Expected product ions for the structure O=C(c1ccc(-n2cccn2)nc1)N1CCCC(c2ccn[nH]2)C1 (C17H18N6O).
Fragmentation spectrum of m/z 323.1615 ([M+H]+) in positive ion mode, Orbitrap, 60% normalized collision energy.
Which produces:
67.0175 / 3% (C4H3O+), 69.0444 / 13% (C3H5N2+), 90.0335 / 6% (C6H4N+), 117.0443 / 19% (C7H5N2+), 135.0549 / 15% (C7H7N2O+), 144.0552 / 53% (C8H6N3+), 162.0659 / 8% (C8H8N3O+), 172.0502 / 100% (C9H6N3O+)
